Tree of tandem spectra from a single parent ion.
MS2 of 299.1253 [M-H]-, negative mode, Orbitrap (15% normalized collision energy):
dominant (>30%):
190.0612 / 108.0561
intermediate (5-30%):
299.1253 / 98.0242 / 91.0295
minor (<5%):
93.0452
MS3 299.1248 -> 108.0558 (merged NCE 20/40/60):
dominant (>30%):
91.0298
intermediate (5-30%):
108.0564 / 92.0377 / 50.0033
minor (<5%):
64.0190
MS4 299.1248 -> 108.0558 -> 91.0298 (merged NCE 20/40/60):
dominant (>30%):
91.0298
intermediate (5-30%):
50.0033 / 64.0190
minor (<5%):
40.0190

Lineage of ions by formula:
C14H15N6O2- -(C9H9N3O2)-> C5H6N3- -(H3N)-> C5H3N2-
1. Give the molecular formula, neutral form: C14H16N6O2
2. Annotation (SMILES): O=C(CCC(=O)NN=Cc1ccc[nH]1)NN=Cc1ccc[nH]1
3. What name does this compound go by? N'1,N'4-bis(1H-pyrrol-2-ylmethylene)succinohydrazide
